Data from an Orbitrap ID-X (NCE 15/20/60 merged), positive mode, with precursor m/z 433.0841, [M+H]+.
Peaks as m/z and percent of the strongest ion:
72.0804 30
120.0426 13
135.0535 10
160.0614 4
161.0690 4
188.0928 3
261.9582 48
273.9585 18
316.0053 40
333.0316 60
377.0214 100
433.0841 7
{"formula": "C14H21IN6O2", "groups": "aniline nitrogen, carbamate, pyrazole, pyrimidine", "smiles": "N(CCCCn1nc(I)c2c(N)ncnc21)C(=O)OC(C)(C)C"}
